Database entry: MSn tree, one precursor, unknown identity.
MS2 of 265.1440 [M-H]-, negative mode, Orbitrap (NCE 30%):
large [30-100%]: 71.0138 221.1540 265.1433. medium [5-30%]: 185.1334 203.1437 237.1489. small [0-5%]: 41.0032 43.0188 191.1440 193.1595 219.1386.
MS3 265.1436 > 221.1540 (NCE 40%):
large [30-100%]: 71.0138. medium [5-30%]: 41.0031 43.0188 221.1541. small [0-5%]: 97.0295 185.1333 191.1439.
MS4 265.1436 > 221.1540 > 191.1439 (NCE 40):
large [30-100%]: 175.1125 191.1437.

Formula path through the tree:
C15H21O4- -(CO2)-> C14H21O2- -(CH2O)-> C13H19O-
1. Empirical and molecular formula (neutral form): C15H22O4
2. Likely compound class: Organoheterocyclic compounds > Naphthofurans
3. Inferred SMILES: O1C(=O)C2=CCC3C(C)(C)CCCC3(C)C2(O)C1O
4. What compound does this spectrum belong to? 1,9b-dihydroxy-6,6,9a-trimethyl-1,5,5a,7,8,9-hexahydrobenzo[e][2]benzofuran-3-one
5. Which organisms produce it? Warburgia ugandensis
